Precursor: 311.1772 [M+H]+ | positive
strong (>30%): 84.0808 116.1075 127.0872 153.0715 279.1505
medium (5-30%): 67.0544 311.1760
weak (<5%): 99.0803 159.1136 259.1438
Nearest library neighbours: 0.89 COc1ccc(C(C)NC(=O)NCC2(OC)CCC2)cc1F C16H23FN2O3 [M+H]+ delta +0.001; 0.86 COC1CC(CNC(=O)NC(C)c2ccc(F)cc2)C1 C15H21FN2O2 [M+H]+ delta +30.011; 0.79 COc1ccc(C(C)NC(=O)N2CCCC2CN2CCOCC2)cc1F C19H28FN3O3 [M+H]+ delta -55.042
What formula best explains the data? C16H23FN2O3
Interpreted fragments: 279.1505 C15H20FN2O2+; 153.0715 C9H10FO+; 127.0872 C6H11N2O+; 116.1075 C6H14NO+; 84.0808 C5H10N+; 67.0544 C5H7+
Which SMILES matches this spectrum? COc1cc(C(C)NC(=O)NCC2(OC)CCC2)ccc1F
MS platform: Bruker timsTOF Pro 2
Energy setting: 20 eV
CCS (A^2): 171.2
